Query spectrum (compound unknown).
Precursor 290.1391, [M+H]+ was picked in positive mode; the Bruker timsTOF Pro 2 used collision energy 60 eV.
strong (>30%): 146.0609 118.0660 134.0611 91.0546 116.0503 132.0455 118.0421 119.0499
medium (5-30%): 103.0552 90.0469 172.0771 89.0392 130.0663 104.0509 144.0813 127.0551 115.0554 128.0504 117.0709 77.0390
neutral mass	289.1314
precursor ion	C16H20NO4+
formula	C16H19NO4
smiles	CC(O)(CN1Cc2ccccc2C1=O)C(=O)OCC1CC1
